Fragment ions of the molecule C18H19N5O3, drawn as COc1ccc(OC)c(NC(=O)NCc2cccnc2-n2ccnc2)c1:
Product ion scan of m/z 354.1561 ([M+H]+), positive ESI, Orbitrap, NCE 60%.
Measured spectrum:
158.0712 = 1.00, 139.0627 = 0.64, 201.0771 = 0.52, 131.0603 = 0.50, 133.0396 = 0.16, 122.0600 = 0.10, 124.0393 = 0.07, 117.0447 = 0.06, 108.0443 = 0.06, 157.0634 = 0.06, 135.0553 = 0.05, 138.0550 = 0.05
